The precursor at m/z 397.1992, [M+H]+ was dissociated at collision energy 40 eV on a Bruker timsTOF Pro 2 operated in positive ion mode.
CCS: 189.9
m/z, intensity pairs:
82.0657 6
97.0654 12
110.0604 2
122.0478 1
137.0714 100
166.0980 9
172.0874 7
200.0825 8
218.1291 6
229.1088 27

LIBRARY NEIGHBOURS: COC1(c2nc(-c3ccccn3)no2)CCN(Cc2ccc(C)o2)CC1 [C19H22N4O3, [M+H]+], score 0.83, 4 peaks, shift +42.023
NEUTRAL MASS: 396.1910
FORMULA: C20H24N6O3
FRAGMENTS: 229.1088 C12H13N4O+; 137.0714 C7H9N2O+; 97.0654 C6H9O+
SMILES: COC1(c2nc(-c3ccccn3)no2)CCN(C(=O)c2cc(C(C)C)[nH]n2)CC1
